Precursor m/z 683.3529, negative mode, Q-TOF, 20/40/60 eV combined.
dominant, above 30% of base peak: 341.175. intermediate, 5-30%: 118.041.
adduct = [2M-H]-
formula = C17H22N6O2
fragments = 118.041 C6H4N3-
smiles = C1(=O)C(N2CCC(NC(=O)c3ccc4nc[nH]c4n3)CC2)CCN1C
